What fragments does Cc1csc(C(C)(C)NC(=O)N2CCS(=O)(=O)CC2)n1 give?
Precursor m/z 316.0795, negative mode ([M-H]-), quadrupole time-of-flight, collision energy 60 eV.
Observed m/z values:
MAJOR (> 30 %): m/z 63.9631
MODERATE (5–30 %): m/z 70.9976, 98.0076, 98.0116
MINOR (≤ 5 %): m/z 64.9715
Collision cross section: 171.8
